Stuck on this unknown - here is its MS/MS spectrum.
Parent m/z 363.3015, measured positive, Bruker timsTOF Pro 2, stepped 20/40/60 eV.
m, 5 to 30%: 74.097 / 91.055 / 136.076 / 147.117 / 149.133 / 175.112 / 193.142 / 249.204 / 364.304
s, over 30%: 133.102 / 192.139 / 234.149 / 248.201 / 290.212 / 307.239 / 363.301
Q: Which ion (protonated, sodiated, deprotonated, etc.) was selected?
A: [M+H]+
Q: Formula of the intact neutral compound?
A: C22H38N2O2
Q: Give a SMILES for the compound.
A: CC(C)(C)NC(=O)CC12CC3CC(C1)CC(CC(=O)NC(C)(C)C)(C3)C2
Q: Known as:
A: N-tert-butyl-2-{3-[(tert-butylcarbamoyl)methyl]adamantan-1-yl}acetamide
